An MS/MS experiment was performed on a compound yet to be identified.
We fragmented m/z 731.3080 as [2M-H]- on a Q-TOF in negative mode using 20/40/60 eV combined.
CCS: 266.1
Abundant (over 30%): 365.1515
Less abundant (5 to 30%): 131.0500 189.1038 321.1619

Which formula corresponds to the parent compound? C21H22N2O4. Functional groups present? carboxylic acid, amide, benzene ring, piperazine. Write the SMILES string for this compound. c1cc(C(=O)O)ccc1C(=O)N1CCN(C(=O)Cc2ccccc2C)CC1.
